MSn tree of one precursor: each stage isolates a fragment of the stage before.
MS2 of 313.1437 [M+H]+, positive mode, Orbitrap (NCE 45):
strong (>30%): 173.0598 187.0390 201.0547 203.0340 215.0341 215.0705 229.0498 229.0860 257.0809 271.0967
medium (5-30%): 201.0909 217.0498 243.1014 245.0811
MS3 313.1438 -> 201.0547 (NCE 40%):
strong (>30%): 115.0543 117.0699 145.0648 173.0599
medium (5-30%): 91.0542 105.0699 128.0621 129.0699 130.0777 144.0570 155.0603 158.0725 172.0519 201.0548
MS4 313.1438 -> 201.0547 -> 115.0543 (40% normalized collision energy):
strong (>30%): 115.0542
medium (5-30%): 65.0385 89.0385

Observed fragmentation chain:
C19H21O4+ -(C7H12O)-> C12H9O3+
1. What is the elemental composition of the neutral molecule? C19H20O4
2. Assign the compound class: Coumarins and derivatives / Pyranocoumarins
3. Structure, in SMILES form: C=CC(C)(C)c1c2c(c(O)c3ccc(=O)oc13)C=CC(C)(C)O2
4. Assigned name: nor-Dentatin
